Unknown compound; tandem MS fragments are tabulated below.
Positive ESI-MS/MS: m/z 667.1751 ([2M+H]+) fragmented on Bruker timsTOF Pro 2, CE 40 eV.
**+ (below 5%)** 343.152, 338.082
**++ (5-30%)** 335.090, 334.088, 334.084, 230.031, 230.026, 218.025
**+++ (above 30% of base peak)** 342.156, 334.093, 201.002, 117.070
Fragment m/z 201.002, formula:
C8H6FO3S+
Molecular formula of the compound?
C17H16FNO3S
In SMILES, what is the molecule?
N(CC1Cc2ccccc21)C(=O)c1cc(S(C)(=O)=O)ccc1F
